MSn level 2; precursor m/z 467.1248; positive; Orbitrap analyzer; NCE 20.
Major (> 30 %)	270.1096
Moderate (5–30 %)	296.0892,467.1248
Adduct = [M+H]+
Formula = C22H21F3N2O4S
Precursor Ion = C22H22F3N2O4S+
Fragments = 296.0892 C15H13F3NO2+, 270.1096 C14H15F3NO+
Class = Anilides
Smiles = Cc1c(C(=O)Nc2ccc(S(C)(=O)=O)cc2)cn(CCO)c1-c1ccccc1C(F)(F)F
Name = Esaxerenone
